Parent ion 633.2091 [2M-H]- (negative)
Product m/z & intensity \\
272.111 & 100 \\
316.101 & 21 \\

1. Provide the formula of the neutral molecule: C17H19NO3S
2. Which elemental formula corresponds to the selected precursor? C34H37N2O6S2-
3. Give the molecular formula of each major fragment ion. 316.101 C17H18NO3S-; 272.111 C16H18NOS-
4. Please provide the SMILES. CC(C)(C(=O)O)c1ccc(NC(=O)CCc2cccs2)cc1
5. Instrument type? Bruker timsTOF Pro 2
6. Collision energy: stepped 20/40/60 eV
7. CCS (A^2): 244.8
